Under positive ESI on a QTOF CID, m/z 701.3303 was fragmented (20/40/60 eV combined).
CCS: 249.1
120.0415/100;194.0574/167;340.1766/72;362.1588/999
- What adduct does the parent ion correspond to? [2M+Na]+
- Neutral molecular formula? C18H21N5O2
- Name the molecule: 3-(3-{6-methylimidazo[1,2-a]pyridin-3-yl}-1,2,4-oxadiazol-5-yl)-3-(2-methylpropyl)pyrrolidin-2-one
- Structure, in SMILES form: Cc1ccc2ncc(-c3noc(C4(CC(C)C)CCNC4=O)n3)n2c1
